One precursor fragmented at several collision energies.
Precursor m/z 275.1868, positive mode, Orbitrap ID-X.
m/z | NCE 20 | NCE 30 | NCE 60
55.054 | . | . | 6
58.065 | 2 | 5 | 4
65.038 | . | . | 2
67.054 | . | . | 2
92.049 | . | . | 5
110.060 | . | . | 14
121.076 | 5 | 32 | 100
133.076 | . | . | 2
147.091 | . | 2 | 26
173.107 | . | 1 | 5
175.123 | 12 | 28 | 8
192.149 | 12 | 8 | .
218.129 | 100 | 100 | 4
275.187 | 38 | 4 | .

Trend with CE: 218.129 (C12H16N3O+) dominant early, 121.076 (C7H9N2+) dominant late.
Q: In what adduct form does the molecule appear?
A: [M+H]+
Q: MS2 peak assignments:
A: 218.129 C12H16N3O+, 192.149 C11H18N3+, 175.123 C11H15N2+, 147.091 C9H11N2+, 121.076 C7H9N2+, 110.060 C6H8NO+
Q: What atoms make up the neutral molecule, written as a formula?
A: C15H22N4O
Q: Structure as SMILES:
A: Cc1cccc(N2CCC(NC(=O)NC3CC3)CC2)n1
